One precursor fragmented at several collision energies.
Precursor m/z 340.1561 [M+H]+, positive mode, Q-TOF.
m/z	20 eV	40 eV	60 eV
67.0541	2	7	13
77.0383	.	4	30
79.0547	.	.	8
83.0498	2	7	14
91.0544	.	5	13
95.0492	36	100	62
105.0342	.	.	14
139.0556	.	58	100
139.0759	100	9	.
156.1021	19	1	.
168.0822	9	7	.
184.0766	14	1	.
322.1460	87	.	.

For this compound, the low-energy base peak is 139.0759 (C8H11O2+) and the high-energy base peak is 139.0556 (C8H8FO+).
Fragments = 322.1460 C17H21FNO4+; 184.0766 C9H11FNO2+; 156.1021 C8H14NO2+; 139.0759 C8H11O2+; 139.0556 C8H8FO+; 95.0492 C6H7O+; 91.0544 C7H7+; 83.0498 C5H7O+
Formula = C17H22FNO5
Smiles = COc1ccc(CC(=O)NCC(C(=O)O)C2CCOCC2)cc1F
